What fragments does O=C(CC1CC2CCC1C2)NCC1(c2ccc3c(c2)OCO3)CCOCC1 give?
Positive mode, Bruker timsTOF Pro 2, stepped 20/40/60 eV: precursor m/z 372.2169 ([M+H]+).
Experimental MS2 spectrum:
<mz>372.2174</mz><i>100</i>
<mz>201.0921</mz><i>32</i>
<mz>236.1287</mz><i>26</i>
<mz>219.1025</mz><i>25</i>
<mz>109.1021</mz><i>23</i>
<mz>173.0604</mz><i>22</i>
<mz>135.0448</mz><i>16</i>
<mz>154.1234</mz><i>16</i>
<mz>95.0864</mz><i>10</i>
<mz>250.1808</mz><i>9</i>
<mz>171.0817</mz><i>8</i>
<mz>175.0768</mz><i>7</i>
CCS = 191.8
